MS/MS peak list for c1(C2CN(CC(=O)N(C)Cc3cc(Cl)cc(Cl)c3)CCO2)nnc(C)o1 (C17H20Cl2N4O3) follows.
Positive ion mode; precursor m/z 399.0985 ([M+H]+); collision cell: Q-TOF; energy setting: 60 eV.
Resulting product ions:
83.0610=2 <C4H7N2+>,84.0451=2 <C4H6NO+>,98.0604=100 <C5H8NO+>,111.0557=29 <C5H7N2O+>,158.9766=7 <C7H5Cl2+>,182.0929=8 <C8H12N3O2+>
Collision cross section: 194.9
